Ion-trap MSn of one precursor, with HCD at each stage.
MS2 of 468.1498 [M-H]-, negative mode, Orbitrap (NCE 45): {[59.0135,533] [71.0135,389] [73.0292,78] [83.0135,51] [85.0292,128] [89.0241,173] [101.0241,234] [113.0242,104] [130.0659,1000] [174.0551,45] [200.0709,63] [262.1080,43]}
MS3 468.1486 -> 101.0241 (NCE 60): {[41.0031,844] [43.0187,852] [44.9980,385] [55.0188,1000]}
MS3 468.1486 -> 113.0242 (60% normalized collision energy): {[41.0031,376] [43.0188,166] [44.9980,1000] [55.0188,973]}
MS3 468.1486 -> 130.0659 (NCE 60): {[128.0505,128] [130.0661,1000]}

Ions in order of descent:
C21H26NO11- -(C17H21NO8)-> C4H5O3-
C21H26NO11- -(C16H21NO8)-> C5H5O3-
C21H26NO11- -(C12H18O11)-> C9H8N-
Chemical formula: C21H27NO11. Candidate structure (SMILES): O=C(O)Cc1cn(C2OCC(O)C(O)C2OC2OC(CO)C(O)C(O)C2O)c2ccccc12.
